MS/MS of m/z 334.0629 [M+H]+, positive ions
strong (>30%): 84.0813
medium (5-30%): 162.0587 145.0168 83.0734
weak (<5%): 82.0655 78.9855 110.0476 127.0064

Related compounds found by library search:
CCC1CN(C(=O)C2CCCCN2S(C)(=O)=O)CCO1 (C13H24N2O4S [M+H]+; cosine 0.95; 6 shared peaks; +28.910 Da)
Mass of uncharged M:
333.0550
Determine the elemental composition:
C12H16ClN3O4S
Give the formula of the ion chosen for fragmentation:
C12H17ClN3O4S+
Give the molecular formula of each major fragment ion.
162.0587 C6H12NO2S+, 145.0168 C5H6ClN2O+, 84.0813 C5H10N+, 83.0734 C5H9N+, 82.0655 C5H8N+
Identify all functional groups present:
amide, sulfonamide, pyridine, piperidine, aryl chloride
Structure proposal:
CS(=O)(=O)N1CCCCC1C(=O)Nc1ncc(Cl)cc1O
MS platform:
Bruker timsTOF Pro 2
CE:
60 eV
Collision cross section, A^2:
170.3
